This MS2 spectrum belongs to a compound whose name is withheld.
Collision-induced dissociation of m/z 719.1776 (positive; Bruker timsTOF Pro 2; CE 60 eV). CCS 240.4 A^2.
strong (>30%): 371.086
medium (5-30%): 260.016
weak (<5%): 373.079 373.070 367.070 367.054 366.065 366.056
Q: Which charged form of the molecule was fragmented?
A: [2M+Na]+
Q: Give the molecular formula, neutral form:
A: C17H17FN2O3S
Q: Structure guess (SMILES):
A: O=C(Cc1csc(-c2ccc(F)cc2)n1)N1CCC(C(=O)O)CC1
